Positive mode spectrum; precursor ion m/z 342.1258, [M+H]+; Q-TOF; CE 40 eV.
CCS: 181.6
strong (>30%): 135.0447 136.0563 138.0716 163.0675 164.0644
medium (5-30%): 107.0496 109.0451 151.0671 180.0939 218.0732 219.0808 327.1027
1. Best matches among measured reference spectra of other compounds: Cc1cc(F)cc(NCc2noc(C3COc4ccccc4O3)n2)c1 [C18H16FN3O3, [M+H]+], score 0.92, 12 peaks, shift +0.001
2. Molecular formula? C18H16FN3O3
3. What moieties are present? aniline nitrogen; benzene ring; aryl fluoride
4. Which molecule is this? N-{[5-(2,3-dihydro-1,4-benzodioxin-2-yl)-1,2,4-oxadiazol-3-yl]methyl}-4-fluoro-3-methylaniline
5. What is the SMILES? Cc1cc(NCc2noc(C3COc4ccccc4O3)n2)ccc1F
